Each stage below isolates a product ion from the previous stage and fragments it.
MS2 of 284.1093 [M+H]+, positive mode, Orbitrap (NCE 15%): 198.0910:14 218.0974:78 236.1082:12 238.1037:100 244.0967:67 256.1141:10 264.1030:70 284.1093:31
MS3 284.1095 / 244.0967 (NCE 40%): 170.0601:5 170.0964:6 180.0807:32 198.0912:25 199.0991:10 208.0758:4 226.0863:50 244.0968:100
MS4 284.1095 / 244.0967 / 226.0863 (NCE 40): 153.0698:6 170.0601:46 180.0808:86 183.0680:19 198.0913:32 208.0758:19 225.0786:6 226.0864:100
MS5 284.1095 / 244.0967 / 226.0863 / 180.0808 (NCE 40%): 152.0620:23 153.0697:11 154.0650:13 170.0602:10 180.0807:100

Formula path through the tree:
C14H16F2NO3+, minus F2H2 gives C14H14NO3+, minus H2O gives C14H12NO2+, minus CH2O2 gives C13H10N+
What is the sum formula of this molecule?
C14H15F2NO3
Please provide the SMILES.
CC(F)(F)C1(C(=O)Nc2cccc(CC(=O)O)c2)CC1
